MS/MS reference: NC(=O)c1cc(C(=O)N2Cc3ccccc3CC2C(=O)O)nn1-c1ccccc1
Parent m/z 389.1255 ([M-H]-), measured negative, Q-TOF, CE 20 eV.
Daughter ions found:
116.0505 3 C8H6N-
143.0621 10 C9H7N2-
227.0815 8
302.1299 30 C19H16N3O-
345.1341 8 C20H17N4O2-
346.1205 100 C20H16N3O3-
389.1260 75 C21H17N4O4-
CCS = 193.5
